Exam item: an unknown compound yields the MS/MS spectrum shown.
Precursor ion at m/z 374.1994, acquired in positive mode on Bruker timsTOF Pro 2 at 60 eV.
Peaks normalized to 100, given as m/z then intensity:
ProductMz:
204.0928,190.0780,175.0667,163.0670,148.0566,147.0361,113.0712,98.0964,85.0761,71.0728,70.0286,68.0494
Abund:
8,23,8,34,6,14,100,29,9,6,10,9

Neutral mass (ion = [M+H]+): 374.1994 - 1.0073 = 373.1921 Da.
Searched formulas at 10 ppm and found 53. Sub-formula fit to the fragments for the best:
C20H28N3O2P +0.6 ppm, 98%
C10H26F2N9O2P +1.6 ppm, 91%
C19H24FN5O2 +1.9 ppm, 100%
C17H29FN3O3P -2.5 ppm, 85%
C14H27N7O3S +6.7 ppm, 92%
NOTE: C19H24FN5O2 and C20H28N3O2P tie on coverage -> reporting C19H24FN5O2 (+1.9 ppm, RDBE 10)
The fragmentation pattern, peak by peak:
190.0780 C10H9FN3+, loss of C9H16N2O2
163.0670 C9H8FN2+, loss of C10H17N3O2
147.0361 C8H4FN2+, loss of C11H21N3O2
113.0712 C5H9N2O+, loss of C14H16FN3O
98.0964 C6H12N+, loss of C13H13FN4O2
Formula C19H24FN5O2 - structure C(=O)(C(=O)N1CCN(c2ccc(F)cc2C#N)CC1)N1CCC(N(C)C)C1.
